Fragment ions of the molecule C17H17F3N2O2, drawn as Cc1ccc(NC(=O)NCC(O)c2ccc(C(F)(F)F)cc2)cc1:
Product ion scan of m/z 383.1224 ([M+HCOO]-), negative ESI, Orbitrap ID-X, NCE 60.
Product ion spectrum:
41.9980,100 = CNO-
44.9976,29
106.0655,15 = C7H8N-
145.0261,40
155.0304,8
175.0367,6
182.0411,9
202.0474,67
